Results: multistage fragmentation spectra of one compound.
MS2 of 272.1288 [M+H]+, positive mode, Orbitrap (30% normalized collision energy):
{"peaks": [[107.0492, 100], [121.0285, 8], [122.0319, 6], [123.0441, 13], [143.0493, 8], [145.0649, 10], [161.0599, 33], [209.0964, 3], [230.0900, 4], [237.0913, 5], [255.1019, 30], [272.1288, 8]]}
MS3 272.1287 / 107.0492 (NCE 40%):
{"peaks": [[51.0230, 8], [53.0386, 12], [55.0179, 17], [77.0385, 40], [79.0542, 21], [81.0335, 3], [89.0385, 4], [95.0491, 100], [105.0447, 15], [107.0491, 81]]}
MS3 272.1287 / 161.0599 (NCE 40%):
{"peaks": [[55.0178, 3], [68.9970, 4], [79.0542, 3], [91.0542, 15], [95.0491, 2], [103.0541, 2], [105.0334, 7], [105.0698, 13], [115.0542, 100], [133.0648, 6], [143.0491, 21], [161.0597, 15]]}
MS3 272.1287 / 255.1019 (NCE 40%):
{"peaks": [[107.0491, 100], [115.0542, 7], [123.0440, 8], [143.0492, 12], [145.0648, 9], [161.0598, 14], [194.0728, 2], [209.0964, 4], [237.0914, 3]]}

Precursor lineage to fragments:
C16H18NO3+, minus C9H11NO2 gives C7H7O+
C16H18NO3+, minus C6H9NO gives C10H9O2+
C16H18NO3+, minus H3N gives C16H15O3+
Q: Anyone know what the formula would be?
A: C16H17NO3
Q: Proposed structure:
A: Oc1ccc(CC2NCCc3cc(O)c(O)cc32)cc1
Q: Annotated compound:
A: Norcoclaurine
